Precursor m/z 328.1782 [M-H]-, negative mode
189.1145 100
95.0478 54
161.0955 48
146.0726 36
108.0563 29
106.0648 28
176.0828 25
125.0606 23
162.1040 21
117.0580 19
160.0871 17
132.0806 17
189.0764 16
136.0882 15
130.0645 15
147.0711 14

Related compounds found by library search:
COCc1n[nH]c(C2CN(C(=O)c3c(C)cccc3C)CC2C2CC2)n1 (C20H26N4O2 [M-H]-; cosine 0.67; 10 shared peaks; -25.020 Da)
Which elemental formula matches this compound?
C17H23N5O2
Give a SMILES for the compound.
COCc1n[nH]c(C2CN(C(=O)c3cccn3C)CC2C2CC2)n1
Instrument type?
Bruker timsTOF Pro 2
Collision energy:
60 eV
CCS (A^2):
194.0
